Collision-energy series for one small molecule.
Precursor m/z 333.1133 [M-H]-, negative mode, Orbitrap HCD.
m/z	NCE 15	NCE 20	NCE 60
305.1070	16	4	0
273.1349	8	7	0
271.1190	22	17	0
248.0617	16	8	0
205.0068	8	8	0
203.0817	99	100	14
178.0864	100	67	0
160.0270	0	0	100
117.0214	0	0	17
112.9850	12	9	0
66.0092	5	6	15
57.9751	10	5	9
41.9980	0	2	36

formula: C14H18N6O2S
smiles: CCCOc1ccc(C(=O)NC(=S)Nc2nnn(CC)n2)cc1
